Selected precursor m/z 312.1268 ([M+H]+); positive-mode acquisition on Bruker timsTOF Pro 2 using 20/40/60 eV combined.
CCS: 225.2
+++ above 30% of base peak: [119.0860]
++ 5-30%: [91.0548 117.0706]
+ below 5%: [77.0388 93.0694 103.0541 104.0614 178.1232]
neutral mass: 311.1191
candidate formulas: C14H19FN3O2P (-1.2 ppm), C15H21NO4S (+1.3 ppm), C16H22FNS2 (+5.6 ppm), C13H18FN5OS (-6.7 ppm); 36 CHNOPSFCl formulas within 10 ppm
formula: C15H21NO4S
fragments: 119.0860 C9H11+; 117.0706 C9H9+; 104.0614 C8H8+; 103.0541 C8H7+; 93.0694 C7H9+; 91.0548 C7H7+
groups: ester; sulfone; tertiary amine; benzene ring
smiles: Cc1ccc(C)c(COC(=O)CN2CCS(=O)(=O)CC2)c1
